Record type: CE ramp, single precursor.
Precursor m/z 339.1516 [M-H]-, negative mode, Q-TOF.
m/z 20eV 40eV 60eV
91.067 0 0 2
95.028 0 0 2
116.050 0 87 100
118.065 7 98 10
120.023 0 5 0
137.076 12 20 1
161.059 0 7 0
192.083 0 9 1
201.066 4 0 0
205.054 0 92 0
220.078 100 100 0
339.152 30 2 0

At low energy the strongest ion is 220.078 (C12H11FNO2-), but at high energy 116.050 (C8H6N-) outgrows it.
Question: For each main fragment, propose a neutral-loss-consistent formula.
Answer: 220.078 C12H11FNO2-; 205.054 C11H8FNO2-; 137.076 C9H10F-; 118.065 C8H8N-; 116.050 C8H6N-
Question: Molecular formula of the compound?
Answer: C20H21FN2O2
Question: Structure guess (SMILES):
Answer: CC(C)(C(=O)NCC(=O)N1CCc2ccccc21)c1cccc(F)c1
